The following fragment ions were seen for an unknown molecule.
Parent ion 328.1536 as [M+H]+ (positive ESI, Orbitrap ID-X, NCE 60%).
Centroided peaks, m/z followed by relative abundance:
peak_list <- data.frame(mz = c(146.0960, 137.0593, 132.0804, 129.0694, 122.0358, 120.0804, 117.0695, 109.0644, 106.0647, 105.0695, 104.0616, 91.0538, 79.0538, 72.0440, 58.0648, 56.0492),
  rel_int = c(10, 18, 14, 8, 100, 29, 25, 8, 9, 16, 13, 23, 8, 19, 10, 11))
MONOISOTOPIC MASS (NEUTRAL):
327.1471
Which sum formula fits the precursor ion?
C19H22NO4+
MS2 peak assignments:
122.0358 C7H6O2+; 120.0804 C8H10N+; 117.0695 C9H9+; 91.0538 C7H7+; 72.0440 C3H6NO+
Neutral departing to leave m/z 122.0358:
C12H16NO2
Notable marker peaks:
91.0538 = benzyl/tropylium
Suggest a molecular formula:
C19H21NO4
Connectivity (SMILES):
COc1ccccc1OCC(=O)N1CCOC(c2ccccc2)C1
